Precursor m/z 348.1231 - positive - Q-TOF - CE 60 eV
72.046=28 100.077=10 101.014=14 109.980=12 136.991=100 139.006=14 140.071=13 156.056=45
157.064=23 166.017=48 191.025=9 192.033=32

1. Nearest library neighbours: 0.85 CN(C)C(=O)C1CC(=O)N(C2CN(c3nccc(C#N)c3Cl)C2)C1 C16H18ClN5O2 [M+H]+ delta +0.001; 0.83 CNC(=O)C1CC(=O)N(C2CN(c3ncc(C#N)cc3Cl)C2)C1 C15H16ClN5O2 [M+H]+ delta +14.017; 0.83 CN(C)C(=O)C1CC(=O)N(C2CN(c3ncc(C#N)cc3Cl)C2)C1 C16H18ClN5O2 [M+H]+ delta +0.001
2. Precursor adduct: [M+H]+
3. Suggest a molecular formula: C16H18ClN5O2
4. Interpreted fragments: 192.033 C9H7ClN3+; 166.017 C7H5ClN3+; 156.056 C9H6N3+; 140.071 C7H10NO2+; 139.006 C6H4ClN2+; 136.991 C6H2ClN2+; 101.014 C6HN2+; 72.046 C3H6NO+
5. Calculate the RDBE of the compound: 10
6. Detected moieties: amide; lactam; nitrile; pyridine; aryl chloride
7. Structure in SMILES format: CN(C)C(=O)C1CC(=O)N(C2CN(c3ccc(Cl)c(C#N)n3)C2)C1
